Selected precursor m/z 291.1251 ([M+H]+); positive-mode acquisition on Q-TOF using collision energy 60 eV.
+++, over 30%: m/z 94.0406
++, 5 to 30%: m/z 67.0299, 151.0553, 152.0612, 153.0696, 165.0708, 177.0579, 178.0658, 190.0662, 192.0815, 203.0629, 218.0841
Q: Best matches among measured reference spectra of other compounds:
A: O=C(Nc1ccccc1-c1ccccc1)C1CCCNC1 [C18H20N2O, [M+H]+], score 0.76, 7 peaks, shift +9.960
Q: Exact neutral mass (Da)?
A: 290.1168
Q: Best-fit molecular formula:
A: C17H14N4O
Q: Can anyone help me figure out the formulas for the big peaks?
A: 178.0658 C13H8N+; 177.0579 C13H7N+; 152.0612 C12H8+; 151.0553 C12H7+; 94.0406 C4H4N3+
Q: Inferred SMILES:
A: n1ccnc(N)c1C(=O)Nc1ccccc1-c1ccccc1
